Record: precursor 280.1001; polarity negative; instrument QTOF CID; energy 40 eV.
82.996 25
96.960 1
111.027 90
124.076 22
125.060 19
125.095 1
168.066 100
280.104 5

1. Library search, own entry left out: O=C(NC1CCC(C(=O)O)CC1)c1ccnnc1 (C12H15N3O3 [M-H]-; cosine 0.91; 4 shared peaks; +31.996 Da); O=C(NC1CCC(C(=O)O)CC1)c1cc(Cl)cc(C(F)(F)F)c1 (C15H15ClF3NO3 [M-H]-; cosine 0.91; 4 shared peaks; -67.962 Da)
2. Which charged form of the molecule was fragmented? [M-H]-
3. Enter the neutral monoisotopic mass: 281.1086
4. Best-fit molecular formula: C14H19NO3S
5. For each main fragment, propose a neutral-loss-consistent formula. 168.066 C8H10NO3-, 125.060 C7H9O2-, 124.076 C7H10NO-, 111.027 C6H7S-, 82.996 C4H3S-
6. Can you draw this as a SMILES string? CCc1ccsc1C(=O)NC1CCC(C(=O)O)CC1
